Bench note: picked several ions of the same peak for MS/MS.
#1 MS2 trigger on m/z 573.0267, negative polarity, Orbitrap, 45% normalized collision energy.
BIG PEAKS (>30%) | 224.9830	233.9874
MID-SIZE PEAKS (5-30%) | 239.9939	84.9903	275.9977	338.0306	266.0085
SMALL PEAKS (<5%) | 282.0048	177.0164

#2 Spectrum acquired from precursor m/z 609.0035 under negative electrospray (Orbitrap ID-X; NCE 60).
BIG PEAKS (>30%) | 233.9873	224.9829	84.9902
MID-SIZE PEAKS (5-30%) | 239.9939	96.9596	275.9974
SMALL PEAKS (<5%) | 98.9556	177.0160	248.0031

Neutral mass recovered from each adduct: 574.0340 from 573.0267 as [M-H]-; 574.0341 from 609.0035 as [M+Cl]-.
FORMULA: C24H19Cl2F3N2O5S
FRAGMENTS: from the [M-H]- precursor, 282.0048 C9H7F3NO4S-, 84.9903 CF3O-
SMILES: O=S(=O)(NC1COCC(n2c3ccc(Cl)cc3c3cc(Cl)ccc32)C1O)c1ccc(OC(F)(F)F)cc1
NAME: Anticancer agent 7
